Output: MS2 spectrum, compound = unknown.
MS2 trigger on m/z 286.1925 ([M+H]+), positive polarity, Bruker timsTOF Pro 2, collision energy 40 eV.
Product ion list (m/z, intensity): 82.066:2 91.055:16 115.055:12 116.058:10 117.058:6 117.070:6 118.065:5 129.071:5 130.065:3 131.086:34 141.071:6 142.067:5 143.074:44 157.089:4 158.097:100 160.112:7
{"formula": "C17H23N3O", "smiles": "CC1CN(Cc2ccccc2C(C)(C)C#N)CC1C(N)=O"}
